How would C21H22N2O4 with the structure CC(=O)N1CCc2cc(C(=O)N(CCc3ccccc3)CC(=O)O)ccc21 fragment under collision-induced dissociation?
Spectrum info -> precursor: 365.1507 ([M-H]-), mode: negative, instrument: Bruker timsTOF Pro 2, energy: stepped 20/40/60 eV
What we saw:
productMz = { 160.0770, 215.0825, 217.0987, 229.0978, 261.0883, 319.1446, 365.1504 };
intensity = { 61, 33, 100, 26, 24, 23, 96 };
ion = ["C10H10NO-", "C12H11N2O2-", "C12H13N2O2-", "C13H13N2O2-", "C13H13N2O4-", "C20H19N2O2-", "C21H21N2O4-"]
